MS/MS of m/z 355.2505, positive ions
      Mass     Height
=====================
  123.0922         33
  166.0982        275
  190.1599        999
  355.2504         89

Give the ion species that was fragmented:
[M+H]+
Monoisotopic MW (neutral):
354.2420
Which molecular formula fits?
C21H30N4O
Fragment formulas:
190.1599 C13H20N+, 166.0982 C8H12N3O+, 123.0922 C7H11N2+
List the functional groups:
urea, benzene ring, pyrazole
Proposed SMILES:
O=C(NC(C)Cc1cc(C)[nH]n1)N1CCc2ccc(C(C)(C)C)cc2C1
MS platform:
Bruker timsTOF Pro 2
Collision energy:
20 eV
CCS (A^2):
200.4
